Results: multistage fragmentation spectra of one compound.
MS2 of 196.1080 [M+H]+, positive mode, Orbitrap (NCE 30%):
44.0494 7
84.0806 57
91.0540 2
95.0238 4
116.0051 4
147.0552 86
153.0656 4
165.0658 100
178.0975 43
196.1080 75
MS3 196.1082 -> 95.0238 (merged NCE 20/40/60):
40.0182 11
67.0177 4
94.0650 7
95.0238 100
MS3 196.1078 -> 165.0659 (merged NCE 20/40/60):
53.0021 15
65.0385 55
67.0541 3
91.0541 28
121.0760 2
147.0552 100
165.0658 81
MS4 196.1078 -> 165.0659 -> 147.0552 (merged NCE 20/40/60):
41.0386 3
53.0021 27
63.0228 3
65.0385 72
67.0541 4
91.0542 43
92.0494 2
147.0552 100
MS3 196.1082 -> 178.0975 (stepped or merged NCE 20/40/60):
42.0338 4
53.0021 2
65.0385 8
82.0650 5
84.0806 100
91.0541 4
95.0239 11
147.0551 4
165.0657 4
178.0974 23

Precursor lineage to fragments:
C9H14N3O2+ -(C5H11NO)-> C4H3N2O+
C9H14N3O2+ -(CH5N)-> C8H9N2O2+ -(H2O)-> C8H7N2O+
C9H14N3O2+ -(H2O)-> C9H12N3O+
1. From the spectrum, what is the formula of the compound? C9H13N3O2
2. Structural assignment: CN1CCCC1c1cc(C(=O)O)n[nH]1
